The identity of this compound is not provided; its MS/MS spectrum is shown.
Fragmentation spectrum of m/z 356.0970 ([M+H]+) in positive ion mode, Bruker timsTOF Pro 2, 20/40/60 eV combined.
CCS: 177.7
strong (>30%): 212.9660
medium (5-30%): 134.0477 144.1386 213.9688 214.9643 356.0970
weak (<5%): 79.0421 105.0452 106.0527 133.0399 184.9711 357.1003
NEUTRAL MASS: 355.0895
FRAGMENTS: 212.9660 C7H6BrN2O+; 144.1386 C8H18NO+; 134.0477 C7H6N2O+
FORMULA: C15H22BrN3O2
SMILES: c1(Br)cnc(C)c(NC(=O)N2CCCC(CCO)CC2)c1
